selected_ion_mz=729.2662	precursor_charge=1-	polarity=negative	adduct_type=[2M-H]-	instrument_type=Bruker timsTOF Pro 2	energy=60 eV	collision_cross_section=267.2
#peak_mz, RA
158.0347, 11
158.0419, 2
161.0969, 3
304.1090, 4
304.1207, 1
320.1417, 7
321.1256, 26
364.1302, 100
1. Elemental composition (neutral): C20H19N3O4
2. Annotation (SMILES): O=C(Nc1ccc(-c2noc(=O)[nH]2)cc1)C1(c2ccccc2)CCOCC1
